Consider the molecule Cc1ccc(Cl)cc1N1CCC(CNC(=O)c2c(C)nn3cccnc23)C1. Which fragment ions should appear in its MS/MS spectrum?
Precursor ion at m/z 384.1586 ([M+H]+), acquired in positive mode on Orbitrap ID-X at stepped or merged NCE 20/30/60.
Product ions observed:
105.0447	201	C6H5N2+
132.0557	143	C7H6N3+
160.0505	999	C8H6N3O+
173.0823	28	C9H9N4+
178.0612	967
251.0947	39	C13H16ClN2O+
384.1579	343	C20H23ClN5O+
